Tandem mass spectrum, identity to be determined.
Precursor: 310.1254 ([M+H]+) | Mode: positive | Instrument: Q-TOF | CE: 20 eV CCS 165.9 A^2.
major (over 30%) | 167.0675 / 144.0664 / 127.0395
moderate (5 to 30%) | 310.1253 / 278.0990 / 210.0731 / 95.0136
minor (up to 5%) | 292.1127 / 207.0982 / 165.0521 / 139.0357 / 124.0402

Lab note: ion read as [M+H]+, so M = 310.1254 - 1.0073 = 309.1181 Da.
Mass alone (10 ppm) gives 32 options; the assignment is C16H17F2NO3, error +1.5 ppm, RDBE 8.
Which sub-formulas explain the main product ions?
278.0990 C15H14F2NO2+, loss of methanol (CH4O)
210.0731 C11H10F2NO+, loss of C5H8O2
167.0675 C10H9F2+, loss of C6H9NO3
144.0664 C6H10NO3+, loss of C10H8F2
127.0395 C6H7O3+, loss of C10H11F2N
Explained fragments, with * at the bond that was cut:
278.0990 *C(=O)C1(C(=O)NCC2(c3c(F)cccc3F)CC2)CC1
210.0731 *C(=O)NCC1(c2c(F)cccc2F)CC1
167.0675 *CC1(c2c(F)cccc2F)CC1
144.0664 *NC(=O)C1(C(=O)OC)CC1
Candidate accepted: COC(=O)C1(C(=O)NCC2(c3c(F)cccc3F)CC2)CC1, C16H17F2NO3.
